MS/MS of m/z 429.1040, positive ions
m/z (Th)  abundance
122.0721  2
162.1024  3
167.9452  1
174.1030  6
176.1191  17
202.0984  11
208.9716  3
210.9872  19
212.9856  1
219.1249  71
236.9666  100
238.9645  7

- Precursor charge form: [M+H]+
- What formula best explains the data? C19H21BrN6O
- The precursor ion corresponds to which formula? C19H22BrN6O+
- Which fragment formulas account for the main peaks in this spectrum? 236.9666 C9H6BrN2O+; 219.1249 C11H15N4O+; 210.9872 C8H8BrN2+; 202.0984 C11H12N3O+; 176.1191 C10H14N3+
- Structure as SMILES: Cc1nc2ccc(Br)cn2c1C(=O)N1CCCC(c2n[nH]c(C3CC3)n2)C1
- Instrument: Bruker timsTOF Pro 2
- Which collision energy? 40 eV
- Collision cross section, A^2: 189.5
